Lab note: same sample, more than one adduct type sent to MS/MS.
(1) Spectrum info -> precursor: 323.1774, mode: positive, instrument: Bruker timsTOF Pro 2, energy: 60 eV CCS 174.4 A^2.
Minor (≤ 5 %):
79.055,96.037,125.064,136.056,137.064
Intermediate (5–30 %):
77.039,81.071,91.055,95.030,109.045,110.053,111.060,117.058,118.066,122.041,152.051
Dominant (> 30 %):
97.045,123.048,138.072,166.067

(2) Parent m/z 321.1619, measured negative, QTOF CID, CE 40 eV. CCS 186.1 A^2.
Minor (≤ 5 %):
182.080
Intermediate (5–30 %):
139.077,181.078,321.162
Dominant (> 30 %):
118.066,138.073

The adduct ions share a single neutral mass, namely 322.1701 from 323.1774 as [M+H]+, 322.1692 from 321.1619 as [M-H]-.
- Provide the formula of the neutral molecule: C17H23FN2O3
- Fragment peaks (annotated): from the [M+H]+ precursor, 166.067 C9H9FNO+; 138.072 C8H9FN+; 123.048 C7H6FN+; 109.045 C7H6F+; 97.045 C6H6F+
- Annotation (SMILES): CN(C)c1ccc(C(=O)NC2(CC(=O)O)CCCCC2)c(F)c1
